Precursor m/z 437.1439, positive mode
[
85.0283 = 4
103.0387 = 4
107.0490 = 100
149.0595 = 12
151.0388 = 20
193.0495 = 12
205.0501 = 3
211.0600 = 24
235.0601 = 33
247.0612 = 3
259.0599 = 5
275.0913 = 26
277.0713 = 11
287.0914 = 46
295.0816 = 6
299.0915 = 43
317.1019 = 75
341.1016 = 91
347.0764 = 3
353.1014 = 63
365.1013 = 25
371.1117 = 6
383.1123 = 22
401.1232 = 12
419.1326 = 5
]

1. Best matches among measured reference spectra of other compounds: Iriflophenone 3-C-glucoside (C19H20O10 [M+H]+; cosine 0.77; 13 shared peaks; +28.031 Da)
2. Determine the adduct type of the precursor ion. [M+H]+
3. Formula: C21H24O10
4. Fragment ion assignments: 341.1016 C19H17O6+; 317.1019 C17H17O6+; 107.0490 C7H7O+
5. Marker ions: 107.0490 = hydroxybenzyl
6. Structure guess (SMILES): O=C(CCc1ccc(O)cc1)c1c(O)cc(O)c(C2OC(CO)C(O)C(O)C2O)c1O
7. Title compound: Nothofagin
8. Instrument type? Orbitrap ID-X
9. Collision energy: 20% (normalized)
